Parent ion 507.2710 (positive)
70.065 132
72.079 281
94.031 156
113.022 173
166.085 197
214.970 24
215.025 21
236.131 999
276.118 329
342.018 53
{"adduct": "[2M+H]+", "formula": "C13H19NO4", "precursor_ion": "C26H39N2O8+", "fragments": "166.085 C9H12NO2+; 113.022 C5H5O3+; 72.079 C4H10N+; 70.065 C4H8N+", "smiles": "O=C(O)C1CC1C(=O)N(CC1CCOC1)C1CC1", "instrument": "Bruker timsTOF Pro 2", "collision_energy": "60 eV", "ccs": "211.6"}
